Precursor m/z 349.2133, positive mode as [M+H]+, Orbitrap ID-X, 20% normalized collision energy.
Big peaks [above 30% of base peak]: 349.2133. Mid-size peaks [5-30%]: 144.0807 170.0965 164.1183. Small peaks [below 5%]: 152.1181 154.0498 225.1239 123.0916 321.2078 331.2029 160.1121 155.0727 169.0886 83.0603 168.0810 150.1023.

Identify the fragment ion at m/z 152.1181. C8H14N3+. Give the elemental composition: C20H24N6. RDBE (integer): 12. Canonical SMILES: Cn1ccnc1C1CCN(Cc2nnn(-c3ccccc3)c2C2CC2)C1.
